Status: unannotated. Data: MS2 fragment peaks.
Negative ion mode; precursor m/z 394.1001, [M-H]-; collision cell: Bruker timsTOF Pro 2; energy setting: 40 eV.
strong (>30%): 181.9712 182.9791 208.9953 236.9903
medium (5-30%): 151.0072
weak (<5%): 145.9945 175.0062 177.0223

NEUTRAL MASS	395.1070
FRAGMENTS	236.9903 C10H6ClN2OS-; 208.9953 C9H6ClN2S-; 182.9791 C7H4ClN2S-; 181.9712 C7H3ClN2S-; 151.0072 C7H4ClN2-
FORMULA	C18H22ClN3O3S
SMILES	C(=O)(OCC)C1CCN(C(=O)C(C)Sc2nc3ccc(Cl)cc3[nH]2)CC1
